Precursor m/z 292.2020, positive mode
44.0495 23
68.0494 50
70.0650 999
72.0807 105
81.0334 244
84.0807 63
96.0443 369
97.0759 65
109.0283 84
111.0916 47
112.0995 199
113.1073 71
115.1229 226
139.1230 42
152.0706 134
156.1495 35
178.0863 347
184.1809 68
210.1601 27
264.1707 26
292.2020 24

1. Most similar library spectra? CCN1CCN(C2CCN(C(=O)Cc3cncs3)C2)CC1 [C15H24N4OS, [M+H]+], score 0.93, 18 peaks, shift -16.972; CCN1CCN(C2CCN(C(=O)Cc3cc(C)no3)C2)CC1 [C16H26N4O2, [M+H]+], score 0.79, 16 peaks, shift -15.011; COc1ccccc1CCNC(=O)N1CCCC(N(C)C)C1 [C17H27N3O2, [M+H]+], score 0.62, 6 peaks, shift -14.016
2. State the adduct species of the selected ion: [M+H]+
3. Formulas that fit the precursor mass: C16H25N3O2 (+0.2 ppm), C9H25N9S (-2.2 ppm), C11H26ClN7 (+3.1 ppm), C13H26FN3O3 (-3.8 ppm)
4. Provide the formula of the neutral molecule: C16H25N3O2
5. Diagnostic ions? 70.0650 = pyrrolinium (proline/pyrrolidine immonium)
6. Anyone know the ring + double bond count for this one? 6
7. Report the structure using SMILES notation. CCN1CCN(C2CCN(C(=O)Cc3ccco3)C2)CC1
8. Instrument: Orbitrap ID-X
9. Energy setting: NCE 45%
